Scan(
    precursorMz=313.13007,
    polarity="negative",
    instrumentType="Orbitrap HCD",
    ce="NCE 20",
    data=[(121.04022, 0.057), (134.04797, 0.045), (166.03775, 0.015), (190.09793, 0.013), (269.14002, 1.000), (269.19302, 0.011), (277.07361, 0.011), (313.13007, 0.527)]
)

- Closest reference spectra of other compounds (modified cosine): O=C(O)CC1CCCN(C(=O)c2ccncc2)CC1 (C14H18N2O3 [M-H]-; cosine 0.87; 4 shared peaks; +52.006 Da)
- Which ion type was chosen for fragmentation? [M-H]-
- Formulas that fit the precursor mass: C12H23FO8 (-1.1 ppm), C16H18N4O3 (-1.7 ppm), C11H27ClN4S2 (+2.5 ppm), C13H27FO3S2 (-3.9 ppm), C9H24ClN6O2P (-4.3 ppm); 22 CHNOPSFCl formulas within 5 ppm
- State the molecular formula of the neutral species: C16H18N4O3
- Fragment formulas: 269.14002 C15H17N4O-, 134.04797 C7H6N2O-, 121.04022 C6H5N2O-
- List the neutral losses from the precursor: CO2 (carbon dioxide) to 269.14002
- Double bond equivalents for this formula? 10
- Give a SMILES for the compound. Cn1cc(C2CC(C(=O)O)CN(C(=O)c3ccncc3)C2)cn1
